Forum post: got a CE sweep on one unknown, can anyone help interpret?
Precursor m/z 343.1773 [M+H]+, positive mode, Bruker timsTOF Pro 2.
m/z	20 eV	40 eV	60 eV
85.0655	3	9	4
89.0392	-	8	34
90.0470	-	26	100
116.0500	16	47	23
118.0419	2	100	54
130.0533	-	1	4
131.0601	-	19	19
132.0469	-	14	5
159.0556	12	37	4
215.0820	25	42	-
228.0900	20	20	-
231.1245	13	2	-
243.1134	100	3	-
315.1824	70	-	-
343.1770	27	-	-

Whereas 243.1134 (C14H15N2O2+) is the most intense fragment under gentle conditions, 90.0470 (C7H6+) prevails under harsh ones.
- Which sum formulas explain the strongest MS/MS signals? 315.1824 C17H23N4O2+; 243.1134 C14H15N2O2+; 231.1245 C12H15N4O+; 228.0900 C13H12N2O2+; 215.0820 C12H11N2O2+; 159.0556 C9H7N2O+; 131.0601 C8H7N2+; 116.0500 C8H6N+
- Formula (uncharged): C18H22N4O3
- SMILES: COC1(c2noc(-c3ccc(CN4CCNC(=O)C4)cc3)n2)CCC1
- Compound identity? 4-({4-[3-(1-methoxycyclobutyl)-1,2,4-oxadiazol-5-yl]phenyl}methyl)piperazin-2-one
